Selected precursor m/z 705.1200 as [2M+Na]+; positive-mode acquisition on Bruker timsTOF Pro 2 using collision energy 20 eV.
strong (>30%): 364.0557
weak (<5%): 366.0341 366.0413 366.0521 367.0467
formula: C17H15N3OS2
fragments: 364.0557 C17H15N3NaOS2+
